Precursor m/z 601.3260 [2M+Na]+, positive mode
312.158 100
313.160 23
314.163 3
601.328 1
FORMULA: C17H23NO3
INSTRUMENT: Bruker timsTOF Pro 2
COLLISION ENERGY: stepped 20/40/60 eV
CCS: 254.2
